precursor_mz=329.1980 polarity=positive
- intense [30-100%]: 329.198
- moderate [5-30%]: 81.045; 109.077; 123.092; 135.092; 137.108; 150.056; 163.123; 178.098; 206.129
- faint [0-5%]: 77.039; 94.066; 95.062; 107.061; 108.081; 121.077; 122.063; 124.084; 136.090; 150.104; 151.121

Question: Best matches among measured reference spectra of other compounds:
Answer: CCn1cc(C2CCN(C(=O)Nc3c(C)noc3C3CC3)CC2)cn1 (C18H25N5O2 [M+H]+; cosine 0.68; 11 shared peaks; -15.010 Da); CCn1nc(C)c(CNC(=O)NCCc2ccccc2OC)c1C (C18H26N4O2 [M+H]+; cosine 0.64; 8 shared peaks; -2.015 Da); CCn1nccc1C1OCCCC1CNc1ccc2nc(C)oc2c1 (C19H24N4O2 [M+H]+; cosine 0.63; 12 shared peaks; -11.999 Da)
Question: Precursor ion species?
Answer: [M+H]+
Question: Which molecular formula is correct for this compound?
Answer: C18H24N4O2
Question: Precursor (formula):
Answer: C18H25N4O2+
Question: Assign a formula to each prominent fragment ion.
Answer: 206.129 C11H16N3O+, 178.098 C9H12N3O+, 163.123 C10H15N2+, 150.056 C8H8NO2+, 137.108 C8H13N2+, 135.092 C8H11N2+, 123.092 C7H11N2+, 109.077 C6H9N2+
Question: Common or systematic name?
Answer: 3-[4-(1-ethyl-1H-pyrazol-5-yl)piperidine-1-carbonyl]-4,5,6,7-tetrahydro-1,2-benzoxazole
Question: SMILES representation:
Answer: CCn1nccc1C1CCN(C(=O)c2noc3c2CCCC3)CC1
Question: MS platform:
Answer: Bruker timsTOF Pro 2
Question: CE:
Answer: stepped 20/40/60 eV
Question: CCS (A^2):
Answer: 188.3
